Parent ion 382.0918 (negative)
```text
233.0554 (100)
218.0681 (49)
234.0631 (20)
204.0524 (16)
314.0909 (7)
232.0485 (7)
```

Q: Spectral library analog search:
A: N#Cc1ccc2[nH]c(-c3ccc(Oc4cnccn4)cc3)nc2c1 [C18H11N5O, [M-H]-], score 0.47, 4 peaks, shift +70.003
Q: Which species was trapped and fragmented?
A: [M+Cl]-
Q: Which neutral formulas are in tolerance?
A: C8H20ClF2N9S (+1.4 ppm), C15H17N5O5 (-1.6 ppm), C11H13F4N9 (-1.7 ppm), C14H25Cl2F2NO2 (-1.8 ppm), C17H27Cl2NS (-5.0 ppm); 33 CHNOPSFCl formulas within 5 ppm
Q: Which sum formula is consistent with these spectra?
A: C15H17N5O5
Q: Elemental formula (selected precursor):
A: C15H17ClN5O5-
Q: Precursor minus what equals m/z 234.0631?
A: C6H9ClO2
Q: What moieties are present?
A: ester, methoxy, furan, imidazole, pyrimidine
Q: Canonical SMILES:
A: COC(=O)Cn1c(NCc2ccco2)nc2c1c(=O)n(C)c(=O)n2C
Q: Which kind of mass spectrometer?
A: Orbitrap ID-X
Q: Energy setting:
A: NCE 60%
